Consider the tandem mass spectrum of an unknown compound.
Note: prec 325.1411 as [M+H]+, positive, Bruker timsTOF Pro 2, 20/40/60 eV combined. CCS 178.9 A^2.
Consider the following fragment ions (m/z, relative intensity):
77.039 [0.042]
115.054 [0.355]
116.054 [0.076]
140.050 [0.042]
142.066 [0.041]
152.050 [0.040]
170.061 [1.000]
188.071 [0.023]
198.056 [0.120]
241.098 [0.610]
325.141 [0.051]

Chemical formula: C16H16N6O2. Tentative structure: CC(NC(=O)c1cc(Oc2ccccc2)ccn1)c1nnnn1C.
